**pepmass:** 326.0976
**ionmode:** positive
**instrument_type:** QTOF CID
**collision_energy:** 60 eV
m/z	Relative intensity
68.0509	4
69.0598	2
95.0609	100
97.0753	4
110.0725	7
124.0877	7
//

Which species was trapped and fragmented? [M+H]+
Identify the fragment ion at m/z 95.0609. C5H7N2+
Neutral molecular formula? C14H16FN3O3S
Functional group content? amide; benzene ring; pyrazole; aryl fluoride
Can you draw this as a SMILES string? CN(Cc1cnn(C)c1)C(=O)CS(=O)(=O)c1ccc(F)cc1
